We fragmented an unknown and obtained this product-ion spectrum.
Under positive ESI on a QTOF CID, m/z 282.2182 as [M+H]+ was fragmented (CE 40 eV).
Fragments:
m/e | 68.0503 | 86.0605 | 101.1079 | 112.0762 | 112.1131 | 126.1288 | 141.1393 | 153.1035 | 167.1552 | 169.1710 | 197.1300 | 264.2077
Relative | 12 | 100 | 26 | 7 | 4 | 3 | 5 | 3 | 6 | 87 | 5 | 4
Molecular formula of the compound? C15H27N3O2
What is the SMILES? O=C(C1CC(O)CN1)N1CCCN(C2CCCC2)CC1
